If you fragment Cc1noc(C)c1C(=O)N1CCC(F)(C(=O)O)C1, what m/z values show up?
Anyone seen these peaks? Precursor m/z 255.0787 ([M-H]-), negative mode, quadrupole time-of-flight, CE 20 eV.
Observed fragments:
s [above 30% of base peak]: m/z 139.051, 191.083, 211.089, 255.078
m [5-30%]: m/z 96.045, 235.073
Collision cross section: 158.2
